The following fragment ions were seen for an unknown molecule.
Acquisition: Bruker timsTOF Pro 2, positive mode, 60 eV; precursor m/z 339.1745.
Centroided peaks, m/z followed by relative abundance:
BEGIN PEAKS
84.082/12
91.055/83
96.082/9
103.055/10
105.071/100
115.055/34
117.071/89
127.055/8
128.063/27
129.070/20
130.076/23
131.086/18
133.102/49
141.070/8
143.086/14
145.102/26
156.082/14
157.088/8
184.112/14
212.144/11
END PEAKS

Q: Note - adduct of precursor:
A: [M+H]+
Q: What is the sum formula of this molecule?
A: C17H26N2O3S
Q: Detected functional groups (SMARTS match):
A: amide, sulfonamide, benzene ring, piperidine
Q: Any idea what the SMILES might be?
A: CC(C)c1ccc(C2CCCCN2C(=O)CS(=O)(=O)NC)cc1
